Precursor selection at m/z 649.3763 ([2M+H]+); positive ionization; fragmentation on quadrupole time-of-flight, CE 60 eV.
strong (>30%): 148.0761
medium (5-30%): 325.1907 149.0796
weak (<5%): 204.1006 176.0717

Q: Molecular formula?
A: C20H24N2O2
Q: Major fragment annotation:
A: 325.1907 C20H25N2O2+; 148.0761 C9H10NO+
Q: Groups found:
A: amide, aniline nitrogen, benzene ring, piperidine
Q: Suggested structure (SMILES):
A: C1CC(Oc2ccccc2)CCN1C(=O)c1ccc(N(C)C)cc1
